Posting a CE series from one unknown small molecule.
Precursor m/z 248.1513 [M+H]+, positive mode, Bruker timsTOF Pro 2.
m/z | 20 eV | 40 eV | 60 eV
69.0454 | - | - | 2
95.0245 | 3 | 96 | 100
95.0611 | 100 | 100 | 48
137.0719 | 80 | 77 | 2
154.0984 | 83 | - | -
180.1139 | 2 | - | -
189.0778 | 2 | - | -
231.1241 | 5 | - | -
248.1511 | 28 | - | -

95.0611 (C5H7N2+) dominates at low energy and 95.0245 (C4H3N2O+) at high energy.
Annotate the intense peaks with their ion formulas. 154.0984 C7H12N3O+, 137.0719 C7H9N2O+, 95.0611 C5H7N2+, 95.0245 C4H3N2O+. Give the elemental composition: C12H17N5O. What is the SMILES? CC(NC(=O)c1ccn(C(C)C)n1)c1ncc[nH]1.
